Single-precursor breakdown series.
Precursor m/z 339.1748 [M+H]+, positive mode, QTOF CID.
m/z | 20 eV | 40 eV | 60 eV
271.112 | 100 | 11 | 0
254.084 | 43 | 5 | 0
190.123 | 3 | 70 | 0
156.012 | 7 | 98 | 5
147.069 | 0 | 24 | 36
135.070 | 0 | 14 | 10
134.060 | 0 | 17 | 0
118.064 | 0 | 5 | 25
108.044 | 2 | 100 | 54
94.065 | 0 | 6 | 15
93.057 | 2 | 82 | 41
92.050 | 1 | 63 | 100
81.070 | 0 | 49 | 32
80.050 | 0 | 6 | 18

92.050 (C6H6N+) becomes the base peak at high energy, while 271.112 (C12H19N2O3S+) holds that role at low energy.
{"fragments": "271.112 C12H19N2O3S+, 254.084 C12H16NO3S+, 190.123 C12H16NO+, 156.012 C6H6NO2S+, 147.069 C9H9NO+, 134.060 C8H8NO+, 118.064 C8H8N+, 94.065 C6H8N+", "formula": "C17H26N2O3S", "smiles": "O=S(=O)(NC1CCCC1)c1ccc(NC(=O)CCC(C)C)cc1"}
